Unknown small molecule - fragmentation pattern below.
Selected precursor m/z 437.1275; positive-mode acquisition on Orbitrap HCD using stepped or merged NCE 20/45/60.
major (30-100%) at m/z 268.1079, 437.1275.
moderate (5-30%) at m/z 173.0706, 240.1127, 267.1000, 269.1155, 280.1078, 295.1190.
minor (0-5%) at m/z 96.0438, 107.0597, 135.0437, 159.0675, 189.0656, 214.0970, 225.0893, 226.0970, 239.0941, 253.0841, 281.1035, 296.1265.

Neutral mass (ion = [M+H]+): 437.1275 - 1.0073 = 436.1202 Da.
Taking C22H20N4O4S from the 135 candidates at 5 ppm (-0.7 ppm error, RDBE 15).
The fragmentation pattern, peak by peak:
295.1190 C16H15N4O2+, loss of C6H6O2S
280.1078 C16H14N3O2+, loss of C6H7NO2S
268.1079 C15H14N3O2+, loss of C7H7NO2S
240.1127 C14H14N3O+, loss of C8H7NO3S
Q: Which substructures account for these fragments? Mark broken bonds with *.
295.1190 *N1CCc2nc3cc(-c4ccc(OC)cc4)[nH]n3c(=O)c2C1
280.1078 *CCc1nc2cc(-c3ccc(OC)cc3)[nH]n2c(=O)c1C*
Our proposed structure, N1(S(=O)(=O)c2ccccc2)CCc2nc3cc(-c4ccc(OC)cc4)[nH]n3c(=O)c2C1, matches the formula C22H20N4O4S.
